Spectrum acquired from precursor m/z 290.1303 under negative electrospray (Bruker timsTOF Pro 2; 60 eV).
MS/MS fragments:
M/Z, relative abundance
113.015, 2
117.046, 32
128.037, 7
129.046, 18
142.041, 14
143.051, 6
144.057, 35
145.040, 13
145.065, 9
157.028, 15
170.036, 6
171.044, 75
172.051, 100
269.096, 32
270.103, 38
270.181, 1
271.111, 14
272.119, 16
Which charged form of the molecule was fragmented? [M-H]-. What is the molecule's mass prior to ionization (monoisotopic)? 291.1372. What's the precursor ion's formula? C18H16N3O-. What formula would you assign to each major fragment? 272.119 C18H14N3-; 172.051 C9H6N3O-; 157.028 C8H3N3O-; 145.040 C8H5N2O-; 144.057 C8H6N3-; 142.041 C8H4N3-; 129.046 C8H5N2-; 117.046 C7H5N2-. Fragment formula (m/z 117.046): C7H5N2-. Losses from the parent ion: H2O (water) to 272.119. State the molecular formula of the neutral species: C18H17N3O. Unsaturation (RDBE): 12. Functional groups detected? amide, benzene ring, pyrazole. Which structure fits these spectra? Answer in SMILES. Cc1ccc(NC(=O)c2ccc3c(c2)CCC3)c2[nH]ncc12.
